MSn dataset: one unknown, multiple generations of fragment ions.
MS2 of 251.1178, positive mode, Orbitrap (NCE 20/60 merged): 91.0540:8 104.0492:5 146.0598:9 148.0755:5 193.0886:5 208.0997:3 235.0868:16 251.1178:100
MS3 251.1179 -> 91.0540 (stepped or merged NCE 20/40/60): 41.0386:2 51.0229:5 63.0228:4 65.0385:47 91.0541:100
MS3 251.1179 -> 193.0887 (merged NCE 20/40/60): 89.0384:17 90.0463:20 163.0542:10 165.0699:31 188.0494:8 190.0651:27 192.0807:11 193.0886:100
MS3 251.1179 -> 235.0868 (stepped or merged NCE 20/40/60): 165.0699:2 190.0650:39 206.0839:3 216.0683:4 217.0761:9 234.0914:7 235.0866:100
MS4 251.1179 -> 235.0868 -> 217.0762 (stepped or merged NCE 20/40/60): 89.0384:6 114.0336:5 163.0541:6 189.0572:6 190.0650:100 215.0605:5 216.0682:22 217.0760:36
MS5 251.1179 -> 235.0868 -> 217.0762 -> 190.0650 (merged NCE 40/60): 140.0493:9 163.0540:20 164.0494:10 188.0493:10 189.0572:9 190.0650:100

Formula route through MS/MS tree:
C16H15N2O+ -(C9H8N2O)-> C7H7+
C16H15N2O+ -(CH4)-> C15H11N2O+ -(H2O)-> C15H9N2+ -(CHN)-> C14H8N+
ADDUCT: [M+H]+
FORMULA: C16H14N2O
CLASS: Organoheterocyclic compounds > Diazanaphthalenes
SMILES: Cn1c(Cc2ccccc2)nc(=O)c2ccccc21
NAME: Arborine
MAIN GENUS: Glycosmis
